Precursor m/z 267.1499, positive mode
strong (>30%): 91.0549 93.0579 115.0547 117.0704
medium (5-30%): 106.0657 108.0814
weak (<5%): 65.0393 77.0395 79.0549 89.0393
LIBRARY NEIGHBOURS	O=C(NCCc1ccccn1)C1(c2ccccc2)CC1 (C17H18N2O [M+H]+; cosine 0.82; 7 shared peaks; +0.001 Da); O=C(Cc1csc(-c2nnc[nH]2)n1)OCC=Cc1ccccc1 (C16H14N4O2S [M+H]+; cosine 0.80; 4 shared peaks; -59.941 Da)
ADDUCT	[M+H]+
CANDIDATE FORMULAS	C17H18N2O (+2.7 ppm), C16H23ClO (-4.2 ppm), C10H15FN8 (+8.5 ppm), C14H22N2OS (-10.0 ppm); 14 CHNOPSFCl formulas within 10 ppm
FORMULA	C17H18N2O
FRAGMENTS	117.0704 C9H9+, 115.0547 C9H7+, 106.0657 C7H8N+, 93.0579 C6H7N+, 91.0549 C7H7+
DIAGNOSTIC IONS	91.0549 = benzyl/tropylium, 77.0395 = phenyl
SMILES	Cc1ccc(NC(=O)NC2CCc3ccccc32)cc1
INSTRUMENT	Bruker timsTOF Pro 2
COLLISION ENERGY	60 eV
CCS	164.8
